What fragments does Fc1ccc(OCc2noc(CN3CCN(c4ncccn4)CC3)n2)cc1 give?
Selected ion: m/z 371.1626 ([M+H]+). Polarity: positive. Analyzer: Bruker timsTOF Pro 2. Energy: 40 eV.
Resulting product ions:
82.065 Th / 12 C5H8N+
96.056 Th / 7 C4H6N3+
122.072 Th / 64 C6H8N3+
148.088 Th / 100
162.091 Th / 11
177.114 Th / 92
Ion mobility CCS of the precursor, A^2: 174.4
